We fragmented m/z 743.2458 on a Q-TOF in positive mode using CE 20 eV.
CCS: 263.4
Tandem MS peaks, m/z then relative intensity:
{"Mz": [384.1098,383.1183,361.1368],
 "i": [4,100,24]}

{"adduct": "[2M+Na]+", "formula": "C19H18F2N2O3"}
